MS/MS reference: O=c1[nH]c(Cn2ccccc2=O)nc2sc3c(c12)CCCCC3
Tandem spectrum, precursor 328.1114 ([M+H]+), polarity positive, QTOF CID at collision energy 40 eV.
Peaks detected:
Peak	mz	Abund
1	233.0746	1.000
2	216.0483	0.316
3	191.0646	0.209
4	179.0280	0.176
5	192.0486	0.142
6	206.0643	0.087
7	190.0691	0.077
8	205.0439	0.051
9	188.0534	0.050
10	147.0269	0.047
11	175.0220	0.040
12	164.0533	0.035
13	218.0514	0.032
14	152.0170	0.031
15	174.0381	0.028
16	191.0277	0.022
CCS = 174.3
